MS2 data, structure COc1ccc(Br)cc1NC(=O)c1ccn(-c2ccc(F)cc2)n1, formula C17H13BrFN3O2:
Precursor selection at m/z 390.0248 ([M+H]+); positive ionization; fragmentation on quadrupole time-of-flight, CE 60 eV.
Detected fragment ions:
75.023   3 / 95.029   11 / 107.030   22 / 114.034   9 / 122.040   2 / 134.040   100 / 141.045   20 / 148.055   2 / 160.043   38 / 189.046   89 / 355.983   2
